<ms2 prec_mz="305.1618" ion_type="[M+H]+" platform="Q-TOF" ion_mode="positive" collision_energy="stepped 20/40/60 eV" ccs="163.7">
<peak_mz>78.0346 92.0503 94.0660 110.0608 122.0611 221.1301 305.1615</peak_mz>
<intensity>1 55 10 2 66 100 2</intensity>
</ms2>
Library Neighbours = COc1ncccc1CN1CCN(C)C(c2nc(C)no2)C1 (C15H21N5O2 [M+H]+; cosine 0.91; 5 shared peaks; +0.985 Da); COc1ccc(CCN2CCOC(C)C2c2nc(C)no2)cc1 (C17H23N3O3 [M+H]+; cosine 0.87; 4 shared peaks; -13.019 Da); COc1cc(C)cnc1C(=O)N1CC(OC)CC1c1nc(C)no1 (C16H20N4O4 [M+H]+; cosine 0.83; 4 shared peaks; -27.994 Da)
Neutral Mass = 304.1535
Formula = C15H20N4O3
Precursor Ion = C15H21N4O3+
Fragments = 221.1301 C12H17N2O2+, 122.0611 C7H8NO+, 92.0503 C6H6N+
Groups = methoxy, tertiary amine, pyridine, morpholine
Smiles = COc1ncccc1CN1CCOC(C)C1c1nc(C)no1
